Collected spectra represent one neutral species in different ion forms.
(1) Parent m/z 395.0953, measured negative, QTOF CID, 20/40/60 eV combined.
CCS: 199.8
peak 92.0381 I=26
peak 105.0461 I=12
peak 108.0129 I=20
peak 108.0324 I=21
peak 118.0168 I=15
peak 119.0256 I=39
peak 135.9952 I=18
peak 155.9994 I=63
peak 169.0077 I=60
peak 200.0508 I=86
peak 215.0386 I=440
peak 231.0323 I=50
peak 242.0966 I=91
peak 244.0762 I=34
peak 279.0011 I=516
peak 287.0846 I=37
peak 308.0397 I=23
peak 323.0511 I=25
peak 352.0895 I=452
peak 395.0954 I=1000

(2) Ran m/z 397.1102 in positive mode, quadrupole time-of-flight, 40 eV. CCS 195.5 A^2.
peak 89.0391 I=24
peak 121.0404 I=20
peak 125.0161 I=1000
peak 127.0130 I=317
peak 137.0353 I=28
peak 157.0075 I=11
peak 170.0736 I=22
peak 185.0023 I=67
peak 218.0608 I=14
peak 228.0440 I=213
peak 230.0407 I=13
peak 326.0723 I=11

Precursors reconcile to 396.1026 from 395.0953 as [M-H]-; 396.1029 from 397.1102 as [M+H]+.
FORMULA	C17H21ClN4O3S
FRAGMENTS	from the [M-H]- precursor, 244.0762 C9H14N3O3S-, 169.0077 C6H5N2O2S-, 119.0256 C6H3N2O-
SMILES	CCN(Cc1cccc(Cl)c1)C(=O)Nc1ccc(S(=O)(=O)N(C)C)cn1
